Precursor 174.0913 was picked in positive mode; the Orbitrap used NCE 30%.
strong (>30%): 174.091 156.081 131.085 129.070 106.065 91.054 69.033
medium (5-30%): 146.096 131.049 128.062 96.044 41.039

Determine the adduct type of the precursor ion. [M+H-H2O]+
Exact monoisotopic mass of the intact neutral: 191.0946
What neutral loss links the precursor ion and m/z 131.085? CHNO
Empirical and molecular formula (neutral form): C11H13NO2
Double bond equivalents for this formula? 6
What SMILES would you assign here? O=C(O)C1CCNC1c1ccccc1
